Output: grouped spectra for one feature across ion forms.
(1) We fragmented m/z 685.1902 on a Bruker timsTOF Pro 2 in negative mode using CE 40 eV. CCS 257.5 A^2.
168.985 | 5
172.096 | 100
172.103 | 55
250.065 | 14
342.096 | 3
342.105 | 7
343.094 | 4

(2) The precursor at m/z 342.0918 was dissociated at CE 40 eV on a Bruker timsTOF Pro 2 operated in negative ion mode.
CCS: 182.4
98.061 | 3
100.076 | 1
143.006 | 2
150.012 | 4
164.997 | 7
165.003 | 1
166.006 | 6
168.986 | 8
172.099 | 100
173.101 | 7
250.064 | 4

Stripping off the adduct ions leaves 343.0987 from 685.1902 as [2M-H]-; 343.0991 from 342.0918 as [M-H]-.
Q: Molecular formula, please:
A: C16H19ClFNO4
Q: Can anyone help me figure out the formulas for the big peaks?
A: from the [M-H]- precursor, 250.064 C13H13ClNO2-, 172.099 C8H14NO3-, 168.986 C8H3ClFO-, 166.006 C8H5ClNO-, 98.061 C5H8NO-
Q: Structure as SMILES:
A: O=C(O)CCN(CC1CCCO1)C(=O)Cc1c(F)cccc1Cl
